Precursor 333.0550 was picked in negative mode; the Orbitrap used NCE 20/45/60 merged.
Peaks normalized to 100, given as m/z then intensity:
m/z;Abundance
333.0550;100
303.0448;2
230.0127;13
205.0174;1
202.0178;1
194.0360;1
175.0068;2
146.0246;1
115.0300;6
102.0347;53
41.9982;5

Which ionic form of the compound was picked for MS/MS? [M-H]-
For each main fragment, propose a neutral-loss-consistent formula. 230.0127 C11H5ClN3O-, 115.0300 C7H3N2-, 102.0347 C7H4N-, 41.9982 CNO-
Fragment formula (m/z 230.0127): C11H5ClN3O-
Going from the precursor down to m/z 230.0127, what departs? C7H5N
Which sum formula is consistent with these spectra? C18H11ClN4O
Number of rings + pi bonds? 15
Resolved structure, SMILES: c1cc(C(=O)Nc2cnc(-c3cccc(Cl)c3)nc2)ccc1C#N
